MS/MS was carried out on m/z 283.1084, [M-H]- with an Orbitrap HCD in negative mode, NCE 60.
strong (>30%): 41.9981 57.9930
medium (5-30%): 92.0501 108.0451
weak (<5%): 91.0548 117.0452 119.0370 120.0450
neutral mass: 284.1161
precursor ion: C16H15N2O3-
fragments: 120.0450 C7H6NO-; 108.0451 C6H6NO-; 92.0501 C6H6N-; 57.9930 CNO2-; 41.9981 CNO-
diagnostic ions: 41.9981 = cyanate
formula: C16H16N2O3
rdbe: 10
class: Benzene and substituted derivatives / Benzoic acids and derivatives
groups: amide; benzene ring
smiles: O=C(NO)c1cccc(C(=O)NCCc2ccccc2)c1
